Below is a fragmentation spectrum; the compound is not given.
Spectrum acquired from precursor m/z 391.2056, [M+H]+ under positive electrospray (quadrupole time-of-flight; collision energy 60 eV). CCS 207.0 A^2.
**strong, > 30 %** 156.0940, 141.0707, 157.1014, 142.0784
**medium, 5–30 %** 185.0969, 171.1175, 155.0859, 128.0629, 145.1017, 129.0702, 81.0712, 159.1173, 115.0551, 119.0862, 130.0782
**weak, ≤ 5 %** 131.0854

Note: [M+H]+ assumed; M = 391.2056 - 1.0073 = 390.1983 Da.
How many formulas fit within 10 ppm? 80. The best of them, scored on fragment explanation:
C29H26O -0.1 ppm, 100%
C21H30N2O3S +1.6 ppm, 100%
C26H27FO2 -3.0 ppm, 100%
C24H26F4 +3.2 ppm, 100%
C22H23FN6 +3.8 ppm, 100%
C29H26O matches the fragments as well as C21H30N2O3S; still, the formula is C21H30N2O3S (+1.6 ppm, RDBE 8).
Product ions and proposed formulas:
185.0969 C13H13O+, loss of C8H18N2O2S
157.1014 C12H13+, loss of C9H18N2O3S
156.0940 C12H12+, loss of C9H19N2O3S
142.0784 C11H10+, loss of C10H21N2O3S
141.0707 C11H9+, loss of C10H22N2O3S
Formula C21H30N2O3S - structure Cc1cc(C)cc(C2=CCN(C(=O)NC3CCC(S(C)(=O)=O)CC3)CC2)c1.
